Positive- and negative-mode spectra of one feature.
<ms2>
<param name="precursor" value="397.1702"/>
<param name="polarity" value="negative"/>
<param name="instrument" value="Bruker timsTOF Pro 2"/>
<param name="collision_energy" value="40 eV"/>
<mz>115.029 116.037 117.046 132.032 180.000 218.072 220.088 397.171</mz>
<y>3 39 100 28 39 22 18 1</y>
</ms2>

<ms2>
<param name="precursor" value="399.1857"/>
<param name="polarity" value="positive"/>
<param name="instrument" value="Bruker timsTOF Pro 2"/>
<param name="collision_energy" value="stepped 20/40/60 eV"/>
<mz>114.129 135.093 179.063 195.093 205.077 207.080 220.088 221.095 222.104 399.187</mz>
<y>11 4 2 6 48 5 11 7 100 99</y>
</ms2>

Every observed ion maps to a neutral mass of 398.1775 from 397.1702 as [M-H]-; 398.1784 from 399.1857 as [M+H]+.
formula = C21H26N4O2S
fragments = from the [M+H]+ precursor, 135.093 C8H11N2+; 114.129 C7H16N+
smiles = CN(Cc1ccccc1NS(=O)(=O)c1c[nH]c2ncccc12)C1CCCCC1
name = N-(2-{[cyclohexyl(methyl)amino]methyl}phenyl)-1H-pyrrolo[2,3-b]pyridine-3-sulfonamide
